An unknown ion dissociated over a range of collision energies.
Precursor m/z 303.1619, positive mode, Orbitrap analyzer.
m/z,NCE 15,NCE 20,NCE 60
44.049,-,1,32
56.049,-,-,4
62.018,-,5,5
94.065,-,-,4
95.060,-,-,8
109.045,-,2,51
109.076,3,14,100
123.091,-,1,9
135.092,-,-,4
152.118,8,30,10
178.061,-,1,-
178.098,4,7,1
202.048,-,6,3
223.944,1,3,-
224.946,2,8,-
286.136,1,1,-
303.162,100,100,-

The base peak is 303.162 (C16H20FN4O+) when the collision energy is low and 109.076 (C6H9N2+) when it is high.
Precursor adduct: [M+H]+
Peak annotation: 152.118 C8H14N3+, 109.076 C6H9N2+, 109.045 C7H6F+, 44.049 C2H6N+
What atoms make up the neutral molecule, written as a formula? C16H19FN4O
Write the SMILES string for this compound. c1cc(CNC(=O)N2CCCc3c(cnn3C)C2)ccc1F
